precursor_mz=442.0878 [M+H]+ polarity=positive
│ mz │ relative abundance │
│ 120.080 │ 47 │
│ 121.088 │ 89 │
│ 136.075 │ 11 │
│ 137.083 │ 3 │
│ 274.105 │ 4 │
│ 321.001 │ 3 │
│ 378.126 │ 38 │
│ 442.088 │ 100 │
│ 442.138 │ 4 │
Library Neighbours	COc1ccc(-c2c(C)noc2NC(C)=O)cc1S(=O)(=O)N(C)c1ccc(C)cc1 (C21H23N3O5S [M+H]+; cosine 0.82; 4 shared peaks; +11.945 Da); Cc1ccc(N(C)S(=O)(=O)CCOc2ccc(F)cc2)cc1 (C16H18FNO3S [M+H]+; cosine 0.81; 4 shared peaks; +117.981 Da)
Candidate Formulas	C12H16ClF3N9O2P (0.0 ppm), C12H18F2N7O5PS (+2.1 ppm), C21H19N3O4S2 (-2.7 ppm), C15H18F3N3O7S (-2.8 ppm), C29H15NO2S (-4.1 ppm); 146 CHNOPSFCl formulas within 5 ppm
Formula	C21H19N3O4S2
Fragments	378.126 C21H20N3O2S+, 121.088 C8H11N+, 120.080 C8H10N+
Name	N-(2,5-dimethylphenyl)-4-[(1,1-dioxido-1,2-benzisothiazol-3-yl)amino]benzenesulfonamide
Smiles	Cc1ccc(C)c(NS(=O)(=O)c2ccc(NC3=NS(=O)(=O)c4ccccc43)cc2)c1
Instrument	Orbitrap ID-X
Collision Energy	NCE 20%
